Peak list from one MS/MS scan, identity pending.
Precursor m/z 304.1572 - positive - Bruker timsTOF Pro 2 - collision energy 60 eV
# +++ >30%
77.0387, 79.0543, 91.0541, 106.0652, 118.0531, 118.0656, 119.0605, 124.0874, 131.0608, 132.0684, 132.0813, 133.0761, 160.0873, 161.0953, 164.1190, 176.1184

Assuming [M+H]+, subtracting the adduct gives 304.1572 - 1.0073 = 303.1499 Da for the neutral.
Accurate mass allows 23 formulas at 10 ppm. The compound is C15H18FN5O (+1.3 ppm, 9 rings plus double bonds).
Candidate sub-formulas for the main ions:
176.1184 C10H14N3+, loss of C5H5FN2O
160.0873 C9H10N3+, loss of C6H9FN2O
133.0761 C8H9N2+, loss of C7H10FN3O
131.0608 C8H7N2+, loss of C7H12FN3O
124.0874 C6H10N3+, loss of C9H9FN2O
119.0605 C7H7N2+, loss of C8H12FN3O
118.0656 C8H8N+, loss of C7H11FN4O
Substructure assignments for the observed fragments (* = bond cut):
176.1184 *CCCC(*)c1ccc(N(C)C)nn1
160.0873 *CCC(*)c1ccc(N(C)C)nn1
124.0874 *c1ccc(N(C)C)nn1
The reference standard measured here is 6-[1-(4-fluoro-1H-pyrrole-2-carbonyl)pyrrolidin-2-yl]-N,N-dimethylpyridazin-3-amine, C15H18FN5O, CN(C)c1ccc(C2CCCN2C(=O)c2cc(F)c[nH]2)nn1.
Isomers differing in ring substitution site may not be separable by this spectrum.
